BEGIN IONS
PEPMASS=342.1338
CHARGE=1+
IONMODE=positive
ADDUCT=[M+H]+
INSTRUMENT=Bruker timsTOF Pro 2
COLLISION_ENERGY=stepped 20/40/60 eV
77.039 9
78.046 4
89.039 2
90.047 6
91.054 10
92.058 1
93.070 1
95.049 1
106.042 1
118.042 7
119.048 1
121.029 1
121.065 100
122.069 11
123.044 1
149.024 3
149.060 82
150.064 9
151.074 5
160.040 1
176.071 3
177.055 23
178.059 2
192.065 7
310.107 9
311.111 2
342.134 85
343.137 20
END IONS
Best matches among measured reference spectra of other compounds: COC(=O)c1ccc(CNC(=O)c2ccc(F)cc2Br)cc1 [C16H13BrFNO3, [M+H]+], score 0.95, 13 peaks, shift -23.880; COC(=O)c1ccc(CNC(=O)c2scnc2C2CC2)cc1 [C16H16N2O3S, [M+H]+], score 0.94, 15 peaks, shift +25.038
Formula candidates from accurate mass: C19H19NO5 (+0.6 ppm), C11H20F5NO5 (+1.1 ppm), C14H23Cl2F2N3 (+8.2 ppm); 61 CHNOPSFCl formulas within 10 ppm
Which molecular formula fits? C19H19NO5
What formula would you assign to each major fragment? 310.107 C18H16NO4+, 192.065 C10H10NO3+, 177.055 C10H9O3+, 149.060 C9H9O2+, 121.065 C8H9O+, 118.042 C8H6O+, 91.054 C7H7+, 77.039 C6H5+
List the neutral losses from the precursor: CH4O (methanol) to 310.107
Motif-indicating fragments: 91.054 = benzyl/tropylium; 77.039 = phenyl
SMILES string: COC(=O)c1ccc(CNC(=O)c2ccc3c(c2)OCCCO3)cc1
